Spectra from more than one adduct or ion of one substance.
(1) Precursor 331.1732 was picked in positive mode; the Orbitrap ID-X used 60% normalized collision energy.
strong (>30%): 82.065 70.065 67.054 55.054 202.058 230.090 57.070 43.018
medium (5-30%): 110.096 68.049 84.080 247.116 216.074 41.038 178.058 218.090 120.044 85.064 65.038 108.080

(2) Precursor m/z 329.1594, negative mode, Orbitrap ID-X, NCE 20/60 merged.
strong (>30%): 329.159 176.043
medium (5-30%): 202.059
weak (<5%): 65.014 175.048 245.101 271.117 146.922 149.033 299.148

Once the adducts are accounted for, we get 330.1659 from 331.1732 as [M+H]+, 330.1667 from 329.1594 as [M-H]-.
Question: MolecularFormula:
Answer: C15H21F3N4O
Question: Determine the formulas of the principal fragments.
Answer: from the [M+H]+ precursor, 202.058 C8H7F3N3+, 82.065 C5H8N+, 70.065 C4H8N+, 67.054 C5H7+, 55.054 C4H7+
Question: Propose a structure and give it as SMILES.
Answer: Cc1nc(NC2CCN(C3CCOCC3)C2)cc(C(F)(F)F)n1
